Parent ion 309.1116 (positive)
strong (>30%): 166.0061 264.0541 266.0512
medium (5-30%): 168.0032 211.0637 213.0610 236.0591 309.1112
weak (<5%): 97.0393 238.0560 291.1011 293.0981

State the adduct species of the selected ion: [M+H]+
Based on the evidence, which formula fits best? C14H17ClN4O2
Q: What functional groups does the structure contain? amide, aniline nitrogen, benzene ring, aryl chloride
Resolved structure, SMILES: CCc1noc(CNc2cc(Cl)ccc2C(=O)N(C)C)n1
Which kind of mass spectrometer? Bruker timsTOF Pro 2
Energy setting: 20 eV
Collision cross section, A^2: 167.9
